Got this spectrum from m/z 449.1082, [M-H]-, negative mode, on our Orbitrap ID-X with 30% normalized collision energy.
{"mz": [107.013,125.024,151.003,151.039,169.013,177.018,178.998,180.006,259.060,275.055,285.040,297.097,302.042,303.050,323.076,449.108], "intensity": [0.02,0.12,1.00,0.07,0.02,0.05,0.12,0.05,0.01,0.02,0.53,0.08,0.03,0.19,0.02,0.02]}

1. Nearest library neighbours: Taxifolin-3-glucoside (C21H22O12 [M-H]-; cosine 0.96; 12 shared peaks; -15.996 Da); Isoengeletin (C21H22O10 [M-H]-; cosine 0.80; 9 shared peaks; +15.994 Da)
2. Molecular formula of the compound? C21H22O11
3. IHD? 11
4. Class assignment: Flavonoid glycosides
5. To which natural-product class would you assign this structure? Shikimates and Phenylpropanoids / Flavonoids / Dihydroflavonols
6. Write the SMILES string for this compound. CC1OC(OC2C(=O)c3c(O)cc(O)cc3OC2c2ccc(O)c(O)c2)C(O)C(O)C1O
7. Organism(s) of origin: Smilax glabra, Vitis vinifera, Hypericum perforatum and 19 more
